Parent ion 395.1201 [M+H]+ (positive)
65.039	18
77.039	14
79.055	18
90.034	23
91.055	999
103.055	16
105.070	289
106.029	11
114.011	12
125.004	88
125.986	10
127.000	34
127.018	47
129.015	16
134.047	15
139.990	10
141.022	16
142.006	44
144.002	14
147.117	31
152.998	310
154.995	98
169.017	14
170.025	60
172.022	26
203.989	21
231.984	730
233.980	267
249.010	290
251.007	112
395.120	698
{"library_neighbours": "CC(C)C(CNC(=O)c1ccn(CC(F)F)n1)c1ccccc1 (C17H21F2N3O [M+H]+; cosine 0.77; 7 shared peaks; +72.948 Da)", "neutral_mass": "394.1118", "formula": "C19H23ClN2O3S", "fragments": "231.984 C8H7ClNO3S+, 105.070 C8H9+, 91.055 C7H7+", "rdbe": "9", "groups": "amide, aniline nitrogen, sulfonamide, benzene ring, aryl chloride", "smiles": "CC(C)C(CNC(=O)c1ccc(Cl)c(NS(C)(=O)=O)c1)c1ccccc1", "instrument": "Bruker timsTOF Pro 2", "collision_energy": "stepped 20/40/60 eV", "ccs": "194.1"}
